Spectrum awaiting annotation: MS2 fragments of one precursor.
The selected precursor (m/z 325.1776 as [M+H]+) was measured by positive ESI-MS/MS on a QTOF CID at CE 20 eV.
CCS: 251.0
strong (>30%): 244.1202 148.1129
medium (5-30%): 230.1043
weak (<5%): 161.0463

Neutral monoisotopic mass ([M+H]+): 325.1776 - 1.0073 = 324.1703 Da
There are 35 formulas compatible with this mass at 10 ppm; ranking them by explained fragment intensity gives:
C9H22ClFN10 +0.5 ppm, 100%
C17H20N6O +1.4 ppm, 100%
C17H28N2S2 +2.9 ppm, 100%
In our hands C17H20N6O and C17H28N2S2 covered the product ions equally; we went with C17H20N6O (+1.4 ppm, RDBE 11).
Diagnostic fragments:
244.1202 C12H14N5O+, loss of C5H7N
230.1043 C11H12N5O+, loss of C6H9N
148.1129 C10H14N+, loss of C7H7N5O
Fragmentation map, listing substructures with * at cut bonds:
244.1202 *C1CCCCN1C(=O)c1nc2nccc(C)n2n1
148.1129 *CCCCC(*)c1cccn1C
Taken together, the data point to C1CCCC(c2cccn2C)N1C(=O)c1nc2nccc(C)n2n1 (C17H20N6O).
